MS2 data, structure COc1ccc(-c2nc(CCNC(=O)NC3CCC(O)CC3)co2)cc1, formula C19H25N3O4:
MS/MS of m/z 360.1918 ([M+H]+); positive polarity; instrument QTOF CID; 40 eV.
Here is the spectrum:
**Abundant (above 30% of base peak)** 135.045, 190.087 [C11H12NO2+], 202.087 [C12H12NO2+], 245.093 [C13H13N2O3+]
**Less abundant (5-30%)** 133.066, 134.061 [C8H8NO+], 147.081, 160.077 [C10H10NO+], 174.092 [C11H12NO+], 217.098 [C12H13N2O2+]
**Low abundance (below 5%)** 81.071 [C6H9+], 91.055 [C7H7+], 219.113 [C12H15N2O2+]
